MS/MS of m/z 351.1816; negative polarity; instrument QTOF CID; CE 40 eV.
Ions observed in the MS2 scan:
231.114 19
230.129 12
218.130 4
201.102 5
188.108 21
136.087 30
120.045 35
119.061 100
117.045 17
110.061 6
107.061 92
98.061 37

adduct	[M-H]-
neutral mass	352.1899
formula	C20H24N4O2
rdbe	11
smiles	O=C(c1ccccc1)N1CCCC(C(=O)N2CCCC2c2ncc[nH]2)C1
name	1-benzoyl-3-[2-(1H-imidazol-2-yl)pyrrolidine-1-carbonyl]piperidine
